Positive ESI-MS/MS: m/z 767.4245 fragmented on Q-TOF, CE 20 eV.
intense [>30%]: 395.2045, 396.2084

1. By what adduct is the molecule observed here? [2M+Na]+
2. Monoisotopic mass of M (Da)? 372.2161
3. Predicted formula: C20H28N4O3
4. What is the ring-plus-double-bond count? 9
